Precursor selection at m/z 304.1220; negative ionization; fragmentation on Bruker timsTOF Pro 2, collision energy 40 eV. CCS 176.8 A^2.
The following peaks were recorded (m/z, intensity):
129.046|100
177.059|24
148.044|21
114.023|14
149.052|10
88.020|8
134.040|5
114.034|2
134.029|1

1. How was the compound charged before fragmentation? [M-H]-
2. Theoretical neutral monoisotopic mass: 305.1288
3. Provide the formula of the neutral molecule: C14H16FN5O2
4. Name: 2-fluoro-4-(5-methyl-1H-1,2,3,4-tetrazol-1-yl)-N-(oxan-3-yl)benzamide
5. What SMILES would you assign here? Cc1nnnn1-c1ccc(C(=O)NC2CCCOC2)c(F)c1
